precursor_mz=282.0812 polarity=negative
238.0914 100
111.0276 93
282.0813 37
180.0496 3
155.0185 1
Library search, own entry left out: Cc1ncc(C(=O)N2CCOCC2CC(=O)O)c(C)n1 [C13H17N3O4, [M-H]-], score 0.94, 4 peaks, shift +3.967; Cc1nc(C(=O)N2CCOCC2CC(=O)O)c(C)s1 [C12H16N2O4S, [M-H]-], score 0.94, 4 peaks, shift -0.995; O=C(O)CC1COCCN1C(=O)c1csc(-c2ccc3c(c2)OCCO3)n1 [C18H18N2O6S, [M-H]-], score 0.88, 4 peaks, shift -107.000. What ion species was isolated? [M-H]-. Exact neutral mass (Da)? 283.0878. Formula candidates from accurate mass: C12H15FN3O2P (-0.4 ppm), C13H15ClFN3O (-1.0 ppm), C13H17NO4S (+2.3 ppm), C6H12ClF2N9 (+4.4 ppm), C12H20Cl2FNO (-7.5 ppm); 25 CHNOPSFCl formulas within 10 ppm. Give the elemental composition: C13H17NO4S. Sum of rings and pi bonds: 6. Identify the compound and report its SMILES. CCc1ccc(C(=O)N2CCOCC2CC(=O)O)s1. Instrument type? Bruker timsTOF Pro 2. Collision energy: 20 eV.
